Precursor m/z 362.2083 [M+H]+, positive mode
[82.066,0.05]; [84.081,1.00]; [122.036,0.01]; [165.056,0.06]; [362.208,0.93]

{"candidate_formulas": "C11H29ClFN7O3 (+1.6 ppm), C19H27N3O4 (+2.4 ppm), C17H29F2N3OS (+3.0 ppm), C19H30ClF2NO (+7.3 ppm), C16H28F5NO2 (-8.3 ppm); 36 CHNOPSFCl formulas within 10 ppm", "formula": "C19H27N3O4", "rdbe": "8", "smiles": "c1(OC)cccc(C(=O)N2CCN(C(=O)C3CCCN3C)CC2)c1OC", "instrument": "Bruker timsTOF Pro 2", "collision_energy": "stepped 20/40/60 eV", "ccs": "183.5"}
